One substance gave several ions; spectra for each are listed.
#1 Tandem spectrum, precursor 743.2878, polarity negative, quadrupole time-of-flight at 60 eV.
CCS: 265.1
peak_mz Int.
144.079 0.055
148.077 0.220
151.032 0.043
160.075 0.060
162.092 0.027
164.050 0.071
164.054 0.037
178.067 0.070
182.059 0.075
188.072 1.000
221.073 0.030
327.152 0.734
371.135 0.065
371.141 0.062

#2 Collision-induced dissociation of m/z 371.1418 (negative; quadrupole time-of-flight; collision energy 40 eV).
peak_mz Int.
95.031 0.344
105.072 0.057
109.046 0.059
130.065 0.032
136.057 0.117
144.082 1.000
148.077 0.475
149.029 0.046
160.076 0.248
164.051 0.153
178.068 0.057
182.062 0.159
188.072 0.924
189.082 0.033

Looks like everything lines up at 372.1475 from 743.2878 as [2M-H]-; 372.1491 from 371.1418 as [M-H]- neutral.
FORMULA	C20H21FN2O4
FRAGMENTS	from the [M-H]- precursor, 188.072 C11H10NO2-, 160.076 C10H10NO-, 148.077 C9H10NO-, 144.082 C10H10N-, 95.031 C6H4F-
SMILES	Cc1ccc(C(=O)NCC(=O)N(CC(=O)O)Cc2ccc(F)cc2)cc1C
NAME	2-{2-[(3,4-dimethylphenyl)formamido]-N-[(4-fluorophenyl)methyl]acetamido}acetic acid
